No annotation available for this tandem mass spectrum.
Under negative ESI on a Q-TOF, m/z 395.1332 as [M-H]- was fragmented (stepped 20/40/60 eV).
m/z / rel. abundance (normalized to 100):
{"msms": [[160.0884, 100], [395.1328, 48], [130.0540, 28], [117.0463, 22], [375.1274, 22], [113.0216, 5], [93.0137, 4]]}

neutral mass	396.1398
precursor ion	C21H17F2N4O2-
fragments	375.1274 C21H16FN4O2-, 160.0884 C9H10N3-, 130.0540 C8H6N2-, 117.0463 C7H5N2-, 113.0216 C6H3F2-, 93.0137 C6H2F-
neutral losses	FH (hydrogen fluoride) to 375.1274
formula	C21H18F2N4O2
rdbe	14
groups	amide; benzene ring; imidazole; aryl fluoride
smiles	CN(Cc1nc2ccccc2[nH]1)C(=O)CCc1ncc(-c2c(F)cccc2F)o1
